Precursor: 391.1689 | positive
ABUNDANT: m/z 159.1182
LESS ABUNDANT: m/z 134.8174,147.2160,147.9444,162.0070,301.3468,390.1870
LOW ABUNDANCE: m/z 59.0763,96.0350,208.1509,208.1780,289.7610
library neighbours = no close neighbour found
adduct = [M+H]+
candidate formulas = C20H26N2O4S (+0.8 ppm), C12H30N4O6S2 (+2.4 ppm), C13H26F3N4O4P (-7.1 ppm), C23H28ClFS (+8.2 ppm), C17H22N6O5 (-9.1 ppm); 118 CHNOPSFCl formulas within 10 ppm
formula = C20H26N2O4S
groups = amide, sulfonamide, benzene ring, furan
smiles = Cc1cccc(C2(NC(=O)c3cc(S(=O)(=O)N(C)C)oc3C)CCCC2)c1
name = 5-(dimethylsulfamoyl)-2-methyl-N-[1-(3-methylphenyl)cyclopentyl]furan-3-carboxamide
instrument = Bruker timsTOF Pro 2
collision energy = 20 eV
ccs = 214.6
